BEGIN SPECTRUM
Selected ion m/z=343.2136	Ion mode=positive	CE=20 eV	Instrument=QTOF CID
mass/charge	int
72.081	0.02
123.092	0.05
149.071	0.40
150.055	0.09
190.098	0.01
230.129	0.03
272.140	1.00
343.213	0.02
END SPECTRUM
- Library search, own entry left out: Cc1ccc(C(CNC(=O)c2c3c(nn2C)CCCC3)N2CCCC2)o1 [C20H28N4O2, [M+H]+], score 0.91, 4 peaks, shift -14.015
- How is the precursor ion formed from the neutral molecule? [M+H]+
- MONOISOTOPIC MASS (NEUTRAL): 342.2056
- Determine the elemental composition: C19H26N4O2
- how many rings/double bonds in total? 9
- Identify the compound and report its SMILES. Cc1ccc(C(CNC(=O)c2c3c(nn2C)CCC3)N2CCCC2)o1
